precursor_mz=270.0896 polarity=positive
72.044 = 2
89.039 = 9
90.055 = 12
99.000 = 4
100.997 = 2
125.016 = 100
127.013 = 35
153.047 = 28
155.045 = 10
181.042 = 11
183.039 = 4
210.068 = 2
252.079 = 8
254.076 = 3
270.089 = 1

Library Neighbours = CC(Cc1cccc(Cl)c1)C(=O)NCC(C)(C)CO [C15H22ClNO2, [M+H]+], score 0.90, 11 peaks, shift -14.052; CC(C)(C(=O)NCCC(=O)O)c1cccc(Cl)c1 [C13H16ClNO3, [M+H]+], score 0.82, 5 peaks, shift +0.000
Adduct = [M+H]+
Formula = C13H16ClNO3
Fragments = 181.042 C10H10ClO+; 153.047 C9H10Cl+; 125.016 C7H6Cl+; 90.055 C3H8NO2+; 89.039 C7H5+
Rdbe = 6
Groups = carboxylic acid; amide; benzene ring; aryl chloride
Smiles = CC(Cc1cccc(Cl)c1)C(=O)NCCC(=O)O
Instrument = Bruker timsTOF Pro 2
Collision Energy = 20/40/60 eV combined
Ccs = 155.1
